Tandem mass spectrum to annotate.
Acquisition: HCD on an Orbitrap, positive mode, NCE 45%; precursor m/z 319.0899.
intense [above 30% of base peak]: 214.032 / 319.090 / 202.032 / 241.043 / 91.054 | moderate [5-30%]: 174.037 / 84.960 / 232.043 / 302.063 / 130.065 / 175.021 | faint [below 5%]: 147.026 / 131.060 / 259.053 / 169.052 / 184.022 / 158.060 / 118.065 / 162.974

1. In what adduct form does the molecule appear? [M+H]+
2. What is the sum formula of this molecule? C19H14N2OS
3. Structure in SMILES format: O=c1[nH]c(Cc2ccccc2)nc2scc(-c3ccccc3)c12
